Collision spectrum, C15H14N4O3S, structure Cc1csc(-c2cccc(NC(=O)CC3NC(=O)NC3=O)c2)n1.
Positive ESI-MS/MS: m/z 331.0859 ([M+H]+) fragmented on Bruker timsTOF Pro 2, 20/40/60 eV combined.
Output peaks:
	98.024	46 C4H4NO2+
	99.019	59 C3H3N2O2+
	119.061	55
	163.046	22
	174.038	120 C10H8NS+
	189.049	31 C10H9N2S+
	191.064	768 C10H11N2S+
	203.064	25 C11H11N2S+
	217.044	215 C11H9N2OS+
	231.060	58 C12H11N2OS+
	243.059	71 C13H11N2OS+
	270.070	22 C14H12N3OS+
	314.060	30 C15H12N3O3S+
	331.086	1000 C15H15N4O3S+
